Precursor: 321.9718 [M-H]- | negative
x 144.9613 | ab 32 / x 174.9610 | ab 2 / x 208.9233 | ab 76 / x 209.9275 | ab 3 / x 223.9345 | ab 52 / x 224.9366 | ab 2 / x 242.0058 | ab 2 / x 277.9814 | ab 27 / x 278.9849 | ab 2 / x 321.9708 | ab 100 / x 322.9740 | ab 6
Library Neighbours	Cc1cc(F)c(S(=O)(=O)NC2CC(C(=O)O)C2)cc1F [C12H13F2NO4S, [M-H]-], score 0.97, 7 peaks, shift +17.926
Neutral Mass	322.9786
Formula	C11H11Cl2NO4S
Rdbe	6
Smiles	O=C(O)C1CC(NS(=O)(=O)c2cccc(Cl)c2Cl)C1
Instrument	Bruker timsTOF Pro 2
Collision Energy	20 eV
Ccs	163.4
